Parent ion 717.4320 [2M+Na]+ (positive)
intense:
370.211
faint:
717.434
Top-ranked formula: C19H29N3O3. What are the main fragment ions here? 370.211 C19H29N3NaO3+. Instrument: Bruker timsTOF Pro 2. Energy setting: 20 eV. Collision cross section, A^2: 267.6.
